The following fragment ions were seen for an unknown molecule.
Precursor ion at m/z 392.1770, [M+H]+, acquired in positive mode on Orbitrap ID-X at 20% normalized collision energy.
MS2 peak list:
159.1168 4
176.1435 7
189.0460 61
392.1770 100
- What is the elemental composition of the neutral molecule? C23H22FN3O2
- Structure, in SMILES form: O=C(NCC1(c2ccccc2)CCCC1)C(=O)Nc1cnc2c(F)cccc2c1
